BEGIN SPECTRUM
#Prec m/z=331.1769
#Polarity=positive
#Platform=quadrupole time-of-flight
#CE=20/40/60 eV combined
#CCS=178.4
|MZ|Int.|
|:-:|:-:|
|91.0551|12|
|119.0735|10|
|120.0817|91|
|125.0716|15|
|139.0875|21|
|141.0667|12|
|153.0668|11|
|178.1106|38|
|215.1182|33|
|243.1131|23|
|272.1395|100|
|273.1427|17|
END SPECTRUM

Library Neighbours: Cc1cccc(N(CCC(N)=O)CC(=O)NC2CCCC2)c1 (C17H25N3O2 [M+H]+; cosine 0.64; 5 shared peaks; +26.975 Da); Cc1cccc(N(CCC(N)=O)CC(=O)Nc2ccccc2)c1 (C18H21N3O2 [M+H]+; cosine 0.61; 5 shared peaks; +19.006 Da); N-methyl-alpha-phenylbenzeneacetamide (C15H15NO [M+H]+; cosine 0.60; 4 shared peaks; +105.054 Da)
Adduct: [M+H]+
Formula: C17H22N4O3
Fragments: 272.1395 C15H18N3O2+; 243.1131 C14H15N2O2+; 178.1106 C10H14N2O+; 153.0668 C7H9N2O2+; 141.0667 C6H9N2O2+; 125.0716 C6H9N2O+; 120.0817 C8H10N+; 91.0551 C7H7+
Groups: amide, aniline nitrogen, benzene ring, pyrimidine
Smiles: C(N)(=O)CCN(Cc1cc(=O)n(C)c(=O)n1C)c1cccc(C)c1
